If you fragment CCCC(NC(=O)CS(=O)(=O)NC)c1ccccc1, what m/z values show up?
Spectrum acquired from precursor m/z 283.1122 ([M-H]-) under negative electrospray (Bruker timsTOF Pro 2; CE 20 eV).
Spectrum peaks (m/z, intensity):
283.112 42
108.013 999
92.990 90
78.987 69
